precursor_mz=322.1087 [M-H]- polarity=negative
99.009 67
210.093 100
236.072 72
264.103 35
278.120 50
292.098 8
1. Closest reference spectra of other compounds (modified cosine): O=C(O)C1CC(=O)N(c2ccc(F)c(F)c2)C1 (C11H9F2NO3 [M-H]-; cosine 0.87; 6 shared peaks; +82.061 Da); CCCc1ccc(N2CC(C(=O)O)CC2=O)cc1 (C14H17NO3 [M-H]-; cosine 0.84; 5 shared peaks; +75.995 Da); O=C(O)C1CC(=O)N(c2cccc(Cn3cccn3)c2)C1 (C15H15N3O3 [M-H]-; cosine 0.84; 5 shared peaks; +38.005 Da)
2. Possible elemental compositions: C19H17NO4 (+0.7 ppm), C12H17N7O2S (-1.4 ppm), C7H17F4N7OS (+2.6 ppm), C7H14F5N7O2 (+9.5 ppm); 53 CHNOPSFCl formulas within 10 ppm
3. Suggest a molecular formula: C19H17NO4
4. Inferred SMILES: O=C(O)C1CC(=O)N(c2cccc(-c3ccc4c(c3)CCO4)c2)C1
5. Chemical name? 1-[3-(2,3-dihydro-1-benzofuran-5-yl)phenyl]-5-oxopyrrolidine-3-carboxylic acid
6. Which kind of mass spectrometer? Bruker timsTOF Pro 2
7. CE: 40 eV
8. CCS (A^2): 191.9
